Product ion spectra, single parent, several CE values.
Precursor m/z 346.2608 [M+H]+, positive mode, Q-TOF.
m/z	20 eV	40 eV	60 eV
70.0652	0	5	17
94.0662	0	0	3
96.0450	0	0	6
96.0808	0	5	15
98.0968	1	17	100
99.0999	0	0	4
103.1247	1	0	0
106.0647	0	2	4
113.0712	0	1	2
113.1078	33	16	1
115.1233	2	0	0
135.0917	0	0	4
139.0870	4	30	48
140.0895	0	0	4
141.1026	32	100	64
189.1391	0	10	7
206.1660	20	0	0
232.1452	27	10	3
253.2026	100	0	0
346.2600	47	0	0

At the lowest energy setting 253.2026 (C13H25N4O+) is the base peak; at the highest, 98.0968 (C6H12N+) is.
Q: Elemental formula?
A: C19H31N5O
Q: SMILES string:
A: CN1CCC(NC(=O)NC2CCN(CCc3ccncc3)CC2)CC1
Q: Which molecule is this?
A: 3-(1-methylpiperidin-4-yl)-1-{1-[2-(pyridin-4-yl)ethyl]piperidin-4-yl}urea
